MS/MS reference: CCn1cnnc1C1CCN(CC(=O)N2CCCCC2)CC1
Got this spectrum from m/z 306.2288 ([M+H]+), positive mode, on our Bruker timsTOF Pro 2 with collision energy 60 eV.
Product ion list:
m/z 96.081 100 [C6H10N+], 94.065 10 [C6H8N+], 81.057 8 [C5H7N+], 79.054 4 [C6H7+], 80.049 4 [C5H6N+], 68.050 4 [C4H6N+]
CCS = 175.5
